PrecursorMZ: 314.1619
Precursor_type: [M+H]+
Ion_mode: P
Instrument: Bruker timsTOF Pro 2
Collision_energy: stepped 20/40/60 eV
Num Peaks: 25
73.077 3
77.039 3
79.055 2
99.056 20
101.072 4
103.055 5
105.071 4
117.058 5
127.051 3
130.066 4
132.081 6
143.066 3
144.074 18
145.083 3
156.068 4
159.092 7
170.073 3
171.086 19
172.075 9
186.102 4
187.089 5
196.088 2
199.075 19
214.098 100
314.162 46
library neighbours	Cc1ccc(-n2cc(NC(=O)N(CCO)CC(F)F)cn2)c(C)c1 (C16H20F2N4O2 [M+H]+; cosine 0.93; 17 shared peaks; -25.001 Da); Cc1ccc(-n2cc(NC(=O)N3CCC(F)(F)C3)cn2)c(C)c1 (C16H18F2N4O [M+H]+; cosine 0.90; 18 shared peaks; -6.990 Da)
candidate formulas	C10H25Cl2N7 (-0.7 ppm), C16H19N5O2 (+2.4 ppm), C13H23ClF3N3 (+4.4 ppm), C15H23NO6 (+6.7 ppm), C9H24N5O5P (+10.0 ppm); 28 CHNOPSFCl formulas within 10 ppm
formula	C16H19N5O2
fragments	214.098 C12H12N3O+; 159.092 C10H11N2+; 99.056 C4H7N2O+
groups	lactam, urea, benzene ring, piperazine, pyrazole
smiles	Cc1ccc(-n2cc(NC(=O)N3CCNC(=O)C3)cn2)c(C)c1
name	N-[1-(2,4-dimethylphenyl)-1H-pyrazol-4-yl]-3-oxopiperazine-1-carboxamide
